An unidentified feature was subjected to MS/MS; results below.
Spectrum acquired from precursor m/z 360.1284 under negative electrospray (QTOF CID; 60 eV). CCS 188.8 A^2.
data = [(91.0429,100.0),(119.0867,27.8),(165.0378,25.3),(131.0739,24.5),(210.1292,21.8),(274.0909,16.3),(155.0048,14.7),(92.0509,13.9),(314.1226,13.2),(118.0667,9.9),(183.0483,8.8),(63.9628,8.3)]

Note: [M-H]- assumed; M = 360.1284 + 1.0073 = 361.1357 Da.
Filtering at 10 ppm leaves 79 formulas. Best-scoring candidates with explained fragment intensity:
C12H23N7O2S2 +0.6 ppm, 92%
C10H25FN5O4PS +2.2 ppm, 91%
C19H23NO4S +2.5 ppm, 100%
C9H21F2N7O4S +3.6 ppm, 97%
C14H24ClN5O2S +4.9 ppm, 88%
Top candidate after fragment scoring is C19H23NO4S at +2.5 ppm with RDBE 9.
So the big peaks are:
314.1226 C18H20NO2S-, loss of formic acid (or H2O + CO) (CH2O2)
274.0909 C15H16NO2S-, loss of C4H6O2
165.0378 C9H9OS-, loss of C10H13NO3
155.0048 C6H5NO2S-, loss of C13H17O2
131.0739 C9H9N-, loss of C10H13O4S
119.0867 C9H11-, loss of C10H11NO4S
118.0667 C8H8N-, loss of C11H14O4S
92.0509 C6H6N-, loss of C13H16O4S
91.0429 C6H5N-, loss of C13H17O4S
The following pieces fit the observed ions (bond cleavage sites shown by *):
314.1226 *C(C)(C)c1ccc(NS(=O)(=O)c2c(C)cc(C)cc2C)cc1
274.0909 *c1ccc(NS(=O)(=O)c2c(C)cc(C)cc2C)cc1
155.0048 *c1ccc(NS(*)(=O)=O)cc1
131.0739 *Nc1ccc(C(*)(C)C)cc1
Output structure Cc1cc(C)c(S(=O)(=O)Nc2ccc(C(C)(C)C(=O)O)cc2)c(C)c1, formula C19H23NO4S.
